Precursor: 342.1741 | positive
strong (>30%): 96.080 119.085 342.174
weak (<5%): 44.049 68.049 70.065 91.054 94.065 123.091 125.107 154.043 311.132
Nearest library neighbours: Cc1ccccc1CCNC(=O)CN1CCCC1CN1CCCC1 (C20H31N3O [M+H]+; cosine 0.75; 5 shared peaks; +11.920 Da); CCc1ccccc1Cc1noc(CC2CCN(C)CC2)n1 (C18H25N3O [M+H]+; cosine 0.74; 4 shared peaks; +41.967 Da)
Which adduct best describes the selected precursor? [M+H]+
Elemental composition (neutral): C18H23N5S
Annotate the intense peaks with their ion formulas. 119.085 C9H11+, 96.080 C6H10N+
What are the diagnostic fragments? 91.054 = benzyl/tropylium
Assigned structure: Cc1ccc(Cc2nn3c(C4CCN(C)CC4)nnc3s2)cc1C
Which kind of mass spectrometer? Orbitrap ID-X
Which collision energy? stepped or merged NCE 20/60
